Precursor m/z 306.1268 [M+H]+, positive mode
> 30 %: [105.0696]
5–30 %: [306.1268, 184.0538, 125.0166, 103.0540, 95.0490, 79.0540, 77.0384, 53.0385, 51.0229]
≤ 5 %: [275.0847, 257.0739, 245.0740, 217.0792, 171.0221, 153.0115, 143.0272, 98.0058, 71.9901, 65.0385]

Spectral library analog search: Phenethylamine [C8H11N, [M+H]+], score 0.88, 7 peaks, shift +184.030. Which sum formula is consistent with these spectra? C15H19N3O2S. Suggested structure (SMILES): c1cccc(C)c1CSc1ncc(CO)n1CC(=O)NC. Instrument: Orbitrap ID-X, MSn scans merged into one pseudo-MS2. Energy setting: stepped or merged NCE 20/30/40/60.
